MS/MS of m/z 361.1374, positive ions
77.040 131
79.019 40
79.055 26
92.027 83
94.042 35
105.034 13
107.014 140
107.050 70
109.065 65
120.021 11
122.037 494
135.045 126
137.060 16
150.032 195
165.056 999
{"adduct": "[M+H]+", "formula": "C16H19F3N2O4", "rdbe": "7", "name": "1-(2,5-dimethoxybenzoyl)-N-(2,2,2-trifluoroethyl)pyrrolidine-2-carboxamide", "smiles": "COc1ccc(OC)c(C(=O)N2CCCC2C(=O)NCC(F)(F)F)c1", "instrument": "Bruker timsTOF Pro 2", "collision_energy": "60 eV", "ccs": "177.7"}
